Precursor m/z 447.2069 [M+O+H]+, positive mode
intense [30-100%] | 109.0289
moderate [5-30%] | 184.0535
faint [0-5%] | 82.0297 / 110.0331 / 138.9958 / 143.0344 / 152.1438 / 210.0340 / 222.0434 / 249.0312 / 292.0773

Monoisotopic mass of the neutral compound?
430.2039
Formula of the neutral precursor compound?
C22H30N4O3S
What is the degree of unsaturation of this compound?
10
What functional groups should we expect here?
amide; tertiary amine; furan; thiazole
Can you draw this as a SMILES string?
CC(C)(C)C1=CCN(CCNC(=O)Cc2csc(NC(=O)c3ccoc3C)n2)CC1
MS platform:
Bruker timsTOF Pro 2
Which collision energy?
60 eV
CCS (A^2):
207.1
